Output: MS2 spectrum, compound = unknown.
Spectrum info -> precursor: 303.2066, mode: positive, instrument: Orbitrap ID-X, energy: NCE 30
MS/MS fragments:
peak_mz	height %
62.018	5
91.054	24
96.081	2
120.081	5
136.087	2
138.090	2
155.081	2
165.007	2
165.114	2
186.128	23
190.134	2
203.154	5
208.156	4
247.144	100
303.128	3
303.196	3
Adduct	[M+H]+
Formula	C18H26N2O2
Smiles	CC(C)(C)OC(=O)N1CCCC12CN(Cc1ccccc1)C2
